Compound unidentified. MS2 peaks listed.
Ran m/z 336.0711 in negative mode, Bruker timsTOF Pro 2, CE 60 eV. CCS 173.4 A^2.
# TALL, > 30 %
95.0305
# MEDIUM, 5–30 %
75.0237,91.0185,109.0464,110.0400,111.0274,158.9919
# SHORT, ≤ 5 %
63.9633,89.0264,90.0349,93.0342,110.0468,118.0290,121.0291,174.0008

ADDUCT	[M-H]-
FORMULA	C16H16FNO4S
SMILES	c1cc(F)cc(S(=O)(=O)NC(C)(C)c2ccc3c(c2)OCO3)c1
NAME	N-[2-(1,3-dioxaindan-5-yl)propan-2-yl]-3-fluorobenzene-1-sulfonamide
